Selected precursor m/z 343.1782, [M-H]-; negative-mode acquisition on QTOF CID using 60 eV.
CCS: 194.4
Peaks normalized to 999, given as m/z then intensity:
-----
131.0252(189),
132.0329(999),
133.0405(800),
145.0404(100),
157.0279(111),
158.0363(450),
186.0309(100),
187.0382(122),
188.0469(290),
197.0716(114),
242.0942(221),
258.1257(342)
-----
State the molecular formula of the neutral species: C18H24N4O3
What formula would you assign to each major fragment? 258.1257 C14H16N3O2-, 188.0469 C9H6N3O2-, 158.0363 C8H4N3O-, 133.0405 C7H5N2O-, 132.0329 C7H4N2O-
What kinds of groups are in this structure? amide; lactam; benzene ring; imidazole
What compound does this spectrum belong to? N-(4,4-diethyl-2-oxopyrrolidin-3-yl)-2-ethoxy-1H-1,3-benzodiazole-5-carboxamide
Give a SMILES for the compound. CCOc1nc2cc(C(=O)NC3C(=O)NCC3(CC)CC)ccc2[nH]1
